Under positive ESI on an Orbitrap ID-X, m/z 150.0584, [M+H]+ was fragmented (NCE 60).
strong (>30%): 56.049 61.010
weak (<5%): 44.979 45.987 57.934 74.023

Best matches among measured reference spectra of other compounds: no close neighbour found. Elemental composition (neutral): C5H11NO2S. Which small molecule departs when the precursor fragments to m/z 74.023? C3H8S. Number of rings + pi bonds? 1. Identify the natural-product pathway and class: Amino acids and Peptides / Small peptides. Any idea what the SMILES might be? CSCCC(N)C(=O)O. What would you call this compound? methionine. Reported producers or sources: Caenorhabditis elegans, Homo sapiens, Escherichia coli, Saccharomyces cerevisiae and 18 more.
